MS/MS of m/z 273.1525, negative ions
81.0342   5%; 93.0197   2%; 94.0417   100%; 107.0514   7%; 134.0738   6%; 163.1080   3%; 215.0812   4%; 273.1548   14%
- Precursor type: [M-H]-
- What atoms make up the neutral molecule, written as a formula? C15H19FN4
- Annotate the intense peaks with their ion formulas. 134.0738 C7H8N3-, 107.0514 C5H5N3-, 94.0417 C4H4N3-, 81.0342 C3H3N3-
- Equivalents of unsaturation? 8
- Please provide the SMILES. c1cc(F)c(C)cc1CN1CCCCC1c1nnc[nH]1
- What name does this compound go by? 1-[(4-fluoro-3-methylphenyl)methyl]-2-(4H-1,2,4-triazol-3-yl)piperidine
- MS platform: Bruker timsTOF Pro 2
- Energy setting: 40 eV
- Collision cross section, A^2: 168.8
